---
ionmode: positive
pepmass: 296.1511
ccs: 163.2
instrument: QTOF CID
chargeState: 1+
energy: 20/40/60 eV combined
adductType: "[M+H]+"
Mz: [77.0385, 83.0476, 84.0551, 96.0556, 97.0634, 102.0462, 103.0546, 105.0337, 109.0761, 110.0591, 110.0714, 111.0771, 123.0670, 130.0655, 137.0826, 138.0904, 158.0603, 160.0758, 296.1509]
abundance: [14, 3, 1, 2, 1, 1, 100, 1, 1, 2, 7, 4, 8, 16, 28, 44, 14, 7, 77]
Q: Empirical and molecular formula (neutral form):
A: C16H17N5O
Q: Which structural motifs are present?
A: tertiary amine; benzene ring
Q: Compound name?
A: 4-({3-methyl-5H,6H,7H,8H-[1,2,4]triazolo[4,3-a]pyrazin-7-yl}methyl)-2-phenyl-1,3-oxazole
Q: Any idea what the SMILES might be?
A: Cc1nnc2n1CCN(Cc1coc(-c3ccccc3)n1)C2
